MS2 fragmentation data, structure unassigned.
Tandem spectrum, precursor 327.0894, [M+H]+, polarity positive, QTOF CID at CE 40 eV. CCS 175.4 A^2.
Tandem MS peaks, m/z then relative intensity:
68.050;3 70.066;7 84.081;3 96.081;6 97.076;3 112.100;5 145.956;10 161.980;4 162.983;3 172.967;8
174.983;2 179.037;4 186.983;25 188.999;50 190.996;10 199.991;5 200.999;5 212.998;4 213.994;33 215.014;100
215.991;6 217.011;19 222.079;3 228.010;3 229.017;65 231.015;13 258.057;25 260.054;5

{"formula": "C13H16Cl2N6", "smiles": "Clc1cnc(N2CCN(CCn3cncn3)CC2)c(Cl)c1", "name": "1-(3,5-dichloropyridin-2-yl)-4-[2-(1H-1,2,4-triazol-1-yl)ethyl]piperazine"}
